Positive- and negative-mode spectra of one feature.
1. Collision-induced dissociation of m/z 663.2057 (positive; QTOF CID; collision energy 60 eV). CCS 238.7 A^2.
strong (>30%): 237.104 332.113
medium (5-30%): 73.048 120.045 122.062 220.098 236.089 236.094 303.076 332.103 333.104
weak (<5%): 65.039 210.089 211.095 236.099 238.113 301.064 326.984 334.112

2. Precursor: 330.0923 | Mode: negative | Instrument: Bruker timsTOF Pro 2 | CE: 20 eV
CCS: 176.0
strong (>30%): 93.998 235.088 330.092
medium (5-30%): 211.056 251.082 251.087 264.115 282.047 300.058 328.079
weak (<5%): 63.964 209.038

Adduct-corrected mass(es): 331.0992 from 663.2057 as [2M+H]+; 331.0996 from 330.0923 as [M-H]-.
Identify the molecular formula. C16H17N3O3S. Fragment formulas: from the [M-H]- precursor, 300.058 C15H12N2O3S-, 282.047 C15H10N2O2S-, 235.088 C15H11N2O-, 211.056 C9H11N2O2S-, 93.998 CH4NO2S-. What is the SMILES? c1(C(=O)N2CCc3ccc(S(=O)(=O)NC)cc32)ccc(C)nc1.
